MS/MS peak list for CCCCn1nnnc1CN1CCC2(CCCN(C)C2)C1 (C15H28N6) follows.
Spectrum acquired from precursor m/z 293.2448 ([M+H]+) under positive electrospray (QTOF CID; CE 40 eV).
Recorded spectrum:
strong (>30%): 124.113
medium (5-30%): 122.097 167.154
weak (<5%): 94.066 96.081 110.097
